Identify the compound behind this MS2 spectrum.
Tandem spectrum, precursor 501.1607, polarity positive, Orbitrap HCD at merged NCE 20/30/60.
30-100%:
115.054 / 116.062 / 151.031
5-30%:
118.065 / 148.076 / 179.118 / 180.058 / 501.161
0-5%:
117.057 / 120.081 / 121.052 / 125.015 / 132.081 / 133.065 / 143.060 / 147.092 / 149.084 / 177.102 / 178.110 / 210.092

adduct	[M+H]+
formula	C26H29ClN2O4S
smiles	COc1ccc(S(=O)(=O)N(CCO)c2ccccc2CN(C)CC=Cc2ccc(Cl)cc2)cc1
name	kn-93
